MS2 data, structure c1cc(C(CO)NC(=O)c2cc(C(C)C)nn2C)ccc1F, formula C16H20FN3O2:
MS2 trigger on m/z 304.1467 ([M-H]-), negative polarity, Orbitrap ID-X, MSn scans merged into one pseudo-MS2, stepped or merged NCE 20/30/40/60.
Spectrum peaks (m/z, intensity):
mz,intensity,formula
50.004,56,
54.035,25,
74.004,8,
100.019,100,C7H2N-
120.026,22,C7H3FN-
123.093,6,C7H11N2-
150.036,19,C8H5FNO-
274.136,14,C15H17FN3O-
